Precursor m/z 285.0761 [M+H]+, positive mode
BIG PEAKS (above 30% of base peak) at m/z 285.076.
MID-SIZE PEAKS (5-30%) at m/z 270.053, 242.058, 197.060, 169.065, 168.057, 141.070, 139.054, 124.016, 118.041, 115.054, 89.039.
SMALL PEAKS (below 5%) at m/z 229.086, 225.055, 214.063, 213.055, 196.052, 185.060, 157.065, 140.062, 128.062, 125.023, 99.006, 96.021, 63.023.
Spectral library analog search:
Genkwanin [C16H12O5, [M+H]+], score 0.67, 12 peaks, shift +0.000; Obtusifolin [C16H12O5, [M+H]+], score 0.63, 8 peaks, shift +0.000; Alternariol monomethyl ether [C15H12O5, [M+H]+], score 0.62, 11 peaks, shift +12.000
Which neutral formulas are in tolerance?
C16H12O5 (+1.2 ppm), C8H13F5O5 (+1.8 ppm), C17H8N4O (-3.5 ppm); 20 CHNOPSFCl formulas within 5 ppm
Suggest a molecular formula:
C16H12O5
Assigned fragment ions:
270.053 C15H10O5+; 242.058 C14H10O4+; 225.055 C14H9O3+; 118.041 C8H6O+
Losses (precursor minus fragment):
CH3 (a methyl radical) to 270.053
What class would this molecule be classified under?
Phenylpropanoids and polyketides > Isoflavonoids > Isoflav-2-enes
SMILES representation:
COc1cc2c(=O)c(-c3ccc(O)cc3)coc2cc1O
Putative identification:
Glycitein
Which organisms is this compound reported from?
Pueraria montana, Glycine max, Trifolium pratense
Which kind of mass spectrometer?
Orbitrap ID-X, MSn scans merged into one pseudo-MS2
CE:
NCE 20/40/60 merged
